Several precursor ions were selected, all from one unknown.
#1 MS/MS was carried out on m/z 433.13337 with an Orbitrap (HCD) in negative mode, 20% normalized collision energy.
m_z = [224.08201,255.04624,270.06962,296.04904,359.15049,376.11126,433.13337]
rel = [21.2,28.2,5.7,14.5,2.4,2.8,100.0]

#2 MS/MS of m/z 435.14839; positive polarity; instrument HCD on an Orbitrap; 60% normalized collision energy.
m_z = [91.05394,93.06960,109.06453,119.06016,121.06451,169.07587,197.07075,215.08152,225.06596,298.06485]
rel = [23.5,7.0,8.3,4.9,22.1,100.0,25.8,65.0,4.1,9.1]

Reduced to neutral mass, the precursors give 434.1406 from 433.13337 as [M-H]-; 434.1411 from 435.14839 as [M+H]+.
Which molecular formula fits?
C23H22N4O3S
Q: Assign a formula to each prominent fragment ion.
from the [M-H]- precursor, 296.04904 C15H10N3O2S-; 270.06962 C14H12N3OS-; 224.08201 C13H10N3O-
Structure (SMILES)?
COc1ccccc1CNC(=O)CSc1nc2c(-c3ccccc3)c[nH]c2c(=O)n1C
